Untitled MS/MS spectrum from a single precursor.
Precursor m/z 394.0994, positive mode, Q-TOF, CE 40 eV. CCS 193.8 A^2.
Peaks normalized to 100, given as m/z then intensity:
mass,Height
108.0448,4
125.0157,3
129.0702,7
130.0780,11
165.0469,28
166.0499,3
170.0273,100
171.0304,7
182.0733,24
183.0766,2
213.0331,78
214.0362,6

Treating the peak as [M+H]+ leaves a neutral of 394.0994 - 1.0073 = 393.0921 Da.
Neutral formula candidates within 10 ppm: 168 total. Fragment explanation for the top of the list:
C21H13F2N3O3 -1.0 ppm, 100%
C16H14ClF2N7O +1.2 ppm, 100%
C18H20ClN3O3S +1.9 ppm, 100%
C16H19N5O3S2 -2.1 ppm, 100%
In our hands C18H20ClN3O3S and C21H13F2N3O3 covered the product ions equally; we went with C18H20ClN3O3S (+1.9 ppm, RDBE 10).
Fragment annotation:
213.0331 C8H9N2O3S+, loss of C10H12ClN
182.0733 C10H13ClN+, loss of C8H8N2O3S
170.0273 C7H8NO2S+, loss of C11H13ClN2O
165.0469 C10H10Cl+, loss of C8H11N3O3S
130.0780 C10H10+, loss of C8H11ClN3O3S
129.0702 C10H9+, loss of C8H12ClN3O3S
108.0448 C6H6NO+, loss of C12H15ClN2O2S
Matched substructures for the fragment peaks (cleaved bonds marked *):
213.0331 *C(=O)NCc1ncccc1S(C)(=O)=O
182.0733 *N1CCC(c2cccc(Cl)c2)C1
170.0273 *Cc1ncccc1S(C)(=O)=O
165.0469 *CCC(C*)c1cccc(Cl)c1
Structure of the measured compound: 3-(3-chlorophenyl)-N-[(3-methanesulfonylpyridin-2-yl)methyl]pyrrolidine-1-carboxamide, C18H20ClN3O3S, CS(=O)(=O)c1cccnc1CNC(=O)N1CCC(c2cccc(Cl)c2)C1.
